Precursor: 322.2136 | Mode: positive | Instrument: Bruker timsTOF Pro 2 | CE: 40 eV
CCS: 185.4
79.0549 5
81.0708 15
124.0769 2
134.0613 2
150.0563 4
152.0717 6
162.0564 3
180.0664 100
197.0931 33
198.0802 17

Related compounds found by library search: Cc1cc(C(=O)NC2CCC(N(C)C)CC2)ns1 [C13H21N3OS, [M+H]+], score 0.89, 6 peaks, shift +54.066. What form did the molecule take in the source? [M+H]+. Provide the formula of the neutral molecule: C17H27N3O3. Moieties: amide, tertiary amine. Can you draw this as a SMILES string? CN(C)C1(CNC(=O)c2coc(C3CCOCC3)n2)CCCC1.
